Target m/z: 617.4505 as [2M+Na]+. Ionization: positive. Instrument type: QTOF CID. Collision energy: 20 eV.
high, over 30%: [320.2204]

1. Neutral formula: C17H31NO3
